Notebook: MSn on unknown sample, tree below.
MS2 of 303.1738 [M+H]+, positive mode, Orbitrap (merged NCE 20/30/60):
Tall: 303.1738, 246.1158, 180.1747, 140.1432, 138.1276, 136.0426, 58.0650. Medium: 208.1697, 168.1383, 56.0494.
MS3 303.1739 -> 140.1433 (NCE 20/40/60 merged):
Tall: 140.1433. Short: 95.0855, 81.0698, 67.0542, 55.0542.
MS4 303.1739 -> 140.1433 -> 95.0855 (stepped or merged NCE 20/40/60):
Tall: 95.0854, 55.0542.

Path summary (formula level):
C14H27N2O3S+ -(C5H9NO3S)-> C9H18N+ -(C2H7N)-> C7H11+
Q: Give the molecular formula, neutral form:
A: C14H26N2O3S
Q: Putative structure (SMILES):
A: CC(C)(NS(C)(=O)=O)C(=O)N1CCC2(CCCC2)CC1
Q: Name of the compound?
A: N-(1-{8-azaspiro[4.5]decan-8-yl}-2-methyl-1-oxopropan-2-yl)methanesulfonamide
